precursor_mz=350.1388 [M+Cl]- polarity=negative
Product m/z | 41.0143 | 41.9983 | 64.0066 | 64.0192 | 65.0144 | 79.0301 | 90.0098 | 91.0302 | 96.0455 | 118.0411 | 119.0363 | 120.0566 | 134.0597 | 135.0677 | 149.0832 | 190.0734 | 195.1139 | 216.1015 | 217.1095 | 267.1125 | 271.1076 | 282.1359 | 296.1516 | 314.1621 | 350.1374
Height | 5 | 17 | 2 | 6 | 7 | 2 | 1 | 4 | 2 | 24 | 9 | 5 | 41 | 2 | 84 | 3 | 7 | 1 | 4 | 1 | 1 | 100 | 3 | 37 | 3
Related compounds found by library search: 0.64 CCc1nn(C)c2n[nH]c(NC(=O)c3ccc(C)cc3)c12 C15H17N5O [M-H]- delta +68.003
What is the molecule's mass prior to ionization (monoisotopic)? 315.1695
Candidate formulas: C16H21N5O2 (-0.4 ppm), C13H25ClF3N3 (+1.6 ppm), C10H27Cl2N7 (-3.5 ppm), C13H22FN5O3 (-4.0 ppm), C13H27F2NO3S (+4.5 ppm); 12 CHNOPSFCl formulas within 5 ppm
Neutral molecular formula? C16H21N5O2
Interpreted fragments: 314.1621 C16H20N5O2-; 282.1359 C15H16N5O-; 195.1139 C10H15N2O2-; 149.0832 C7H9N4-; 118.0411 C6H4N3-; 65.0144 C3HN2-; 64.0192 C4H2N-; 41.9983 CNO-
Annotation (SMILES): CC(C)C(NC(=O)C1CCCC(=O)N1)c1nnc2ccccn12
MS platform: Orbitrap ID-X, MSn scans merged into one pseudo-MS2
Which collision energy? stepped or merged NCE 15/20/40/60
